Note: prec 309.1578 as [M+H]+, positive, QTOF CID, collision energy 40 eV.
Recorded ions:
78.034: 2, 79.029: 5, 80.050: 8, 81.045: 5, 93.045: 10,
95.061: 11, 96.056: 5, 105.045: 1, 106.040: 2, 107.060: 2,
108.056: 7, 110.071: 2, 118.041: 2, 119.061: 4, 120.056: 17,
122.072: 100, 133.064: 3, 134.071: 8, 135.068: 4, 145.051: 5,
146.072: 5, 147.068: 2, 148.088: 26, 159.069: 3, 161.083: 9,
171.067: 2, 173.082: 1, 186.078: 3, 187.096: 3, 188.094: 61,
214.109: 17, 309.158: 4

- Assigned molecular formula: C15H16N8
- Proposed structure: c1cnc(N2CCN(c3cncc(-n4cccn4)n3)CC2)nc1
- Proposed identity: 2-(1H-pyrazol-1-yl)-6-[4-(pyrimidin-2-yl)piperazin-1-yl]pyrazine
